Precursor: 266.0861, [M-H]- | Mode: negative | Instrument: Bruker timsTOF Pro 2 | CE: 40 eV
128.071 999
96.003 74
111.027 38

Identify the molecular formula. C13H17NO3S. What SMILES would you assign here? CC(C(=O)N1CCCC(C(=O)O)C1)c1cccs1.
